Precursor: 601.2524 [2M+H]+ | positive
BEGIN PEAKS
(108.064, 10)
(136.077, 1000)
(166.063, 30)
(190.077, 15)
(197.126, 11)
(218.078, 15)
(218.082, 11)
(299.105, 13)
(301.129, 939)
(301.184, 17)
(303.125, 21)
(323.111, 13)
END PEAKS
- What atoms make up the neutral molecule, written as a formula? C15H16N4O3
- Peak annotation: 301.129 C15H17N4O3+; 136.077 C8H10NO+
- Annotated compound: 1-(4-methoxyphenyl)-5-oxo-N-(1H-pyrazol-4-yl)pyrrolidine-3-carboxamide
- 2D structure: COc1ccc(N2CC(C(=O)Nc3cn[nH]c3)CC2=O)cc1
- Which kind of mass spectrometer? Bruker timsTOF Pro 2
- Collision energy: stepped 20/40/60 eV
- CCS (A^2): 247.5
